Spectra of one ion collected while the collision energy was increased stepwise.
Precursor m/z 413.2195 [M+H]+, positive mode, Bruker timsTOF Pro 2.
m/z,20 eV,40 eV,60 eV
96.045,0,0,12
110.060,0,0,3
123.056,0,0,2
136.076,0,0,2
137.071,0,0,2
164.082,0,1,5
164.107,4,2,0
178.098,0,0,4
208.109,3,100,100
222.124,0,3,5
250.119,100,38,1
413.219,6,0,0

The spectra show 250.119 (C12H16N3O3+) as the strongest signal at low energy, with 208.109 (C10H14N3O2+) taking its place at high energy.
Question: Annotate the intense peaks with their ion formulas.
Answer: 250.119 C12H16N3O3+, 208.109 C10H14N3O2+, 96.045 C5H6NO+
Question: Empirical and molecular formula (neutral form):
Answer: C22H28N4O4
Question: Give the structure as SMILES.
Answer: COc1ccc2c(c1)CCCN2C(=O)CCc1c(C)nc(N2CCOCC2)[nH]c1=O
